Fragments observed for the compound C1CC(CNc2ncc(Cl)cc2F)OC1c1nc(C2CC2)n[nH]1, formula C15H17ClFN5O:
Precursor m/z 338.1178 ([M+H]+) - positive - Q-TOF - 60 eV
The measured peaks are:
81.046/152; 92.050/123; 109.980/178; 110.072/126; 111.996/127; 129.986/1000 <C5H2ClFN+>; 146.005/314; 148.088/287; 159.013/891 <C6H5ClFN2+>; 165.022/225; 171.013/276 <C7H5ClFN2+>; 185.029/668 <C8H7ClFN2+>
Ion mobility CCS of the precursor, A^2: 173.5
